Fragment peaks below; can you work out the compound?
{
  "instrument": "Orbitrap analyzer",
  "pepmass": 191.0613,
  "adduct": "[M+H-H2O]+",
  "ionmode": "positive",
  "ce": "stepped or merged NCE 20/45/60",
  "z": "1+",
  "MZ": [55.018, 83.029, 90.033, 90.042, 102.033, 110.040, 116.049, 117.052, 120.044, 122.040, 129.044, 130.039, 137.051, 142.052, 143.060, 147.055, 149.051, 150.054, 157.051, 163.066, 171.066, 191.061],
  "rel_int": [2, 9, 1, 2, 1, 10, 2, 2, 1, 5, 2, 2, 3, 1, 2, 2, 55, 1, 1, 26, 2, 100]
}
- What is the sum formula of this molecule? C10H9FN2O2
- Any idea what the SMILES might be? O=C(O)CCc1nc2c(F)cccc2[nH]1
